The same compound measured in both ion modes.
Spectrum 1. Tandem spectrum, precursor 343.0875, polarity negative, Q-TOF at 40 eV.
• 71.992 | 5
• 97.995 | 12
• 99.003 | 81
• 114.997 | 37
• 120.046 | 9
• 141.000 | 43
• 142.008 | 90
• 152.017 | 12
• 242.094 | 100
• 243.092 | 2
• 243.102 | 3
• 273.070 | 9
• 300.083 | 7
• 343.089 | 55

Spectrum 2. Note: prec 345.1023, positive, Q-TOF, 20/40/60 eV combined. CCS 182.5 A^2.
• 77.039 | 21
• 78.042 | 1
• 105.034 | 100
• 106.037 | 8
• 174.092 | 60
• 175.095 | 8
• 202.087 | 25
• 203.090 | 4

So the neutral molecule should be 344.0948 from 343.0875 as [M-H]-; 344.0950 from 345.1023 as [M+H]+.
FORMULA	C16H16N4O3S
FRAGMENTS	from the [M+H]+ precursor, 202.087 C12H12NO2+; 174.092 C11H12NO+; 105.034 C7H5O+; 77.039 C6H5+
SMILES	NC(=O)c1cnc(NC(=O)C2CCCN2C(=O)c2ccccc2)s1
